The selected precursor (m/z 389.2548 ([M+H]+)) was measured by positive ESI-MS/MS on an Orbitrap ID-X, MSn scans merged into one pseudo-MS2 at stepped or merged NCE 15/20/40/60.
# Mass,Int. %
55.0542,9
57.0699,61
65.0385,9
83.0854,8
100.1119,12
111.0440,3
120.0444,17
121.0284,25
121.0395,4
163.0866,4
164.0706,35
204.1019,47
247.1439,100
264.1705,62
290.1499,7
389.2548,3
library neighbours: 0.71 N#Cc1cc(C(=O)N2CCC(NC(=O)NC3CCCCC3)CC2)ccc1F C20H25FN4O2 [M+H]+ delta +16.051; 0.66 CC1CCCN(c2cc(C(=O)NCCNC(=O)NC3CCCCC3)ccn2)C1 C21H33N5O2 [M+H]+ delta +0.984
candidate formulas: C21H32N4O3 (+0.2 ppm), C14H32N10OS (-1.6 ppm), C20H37ClN2O3 (-4.5 ppm), C21H35ClF2N2 (+4.7 ppm); 20 CHNOPSFCl formulas within 5 ppm
formula: C21H32N4O3
smiles: CC(C)(C)C(=O)Nc1ccc(C(=O)NCCNC(=O)NC2CCCCC2)cc1
